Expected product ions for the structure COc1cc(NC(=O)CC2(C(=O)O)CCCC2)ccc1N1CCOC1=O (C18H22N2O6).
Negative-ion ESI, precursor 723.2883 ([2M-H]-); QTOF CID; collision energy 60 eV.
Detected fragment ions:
30-100%: 361.140 207.078 153.056 | 5-30%: 343.129 317.151 109.066
